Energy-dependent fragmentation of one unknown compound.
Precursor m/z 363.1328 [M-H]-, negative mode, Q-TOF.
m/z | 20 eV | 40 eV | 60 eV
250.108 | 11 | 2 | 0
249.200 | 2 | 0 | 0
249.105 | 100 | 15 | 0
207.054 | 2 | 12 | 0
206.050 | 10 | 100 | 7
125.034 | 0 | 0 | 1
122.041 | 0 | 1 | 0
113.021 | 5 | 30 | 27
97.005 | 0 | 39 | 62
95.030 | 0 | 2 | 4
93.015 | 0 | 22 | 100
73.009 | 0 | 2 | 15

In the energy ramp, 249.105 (C13H14FN2O2-) starts as the base peak and 93.015 (C6H2F-) ends as it.
1. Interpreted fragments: 249.105 C13H14FN2O2-, 206.050 C10H7FN2O2-, 113.021 C6H3F2-, 93.015 C6H2F-, 73.009 C6H-
2. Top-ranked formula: C19H19F3N2O2
3. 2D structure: CC(C)C(NC(=O)c1c(F)cccc1F)C(=O)NCc1ccc(F)cc1
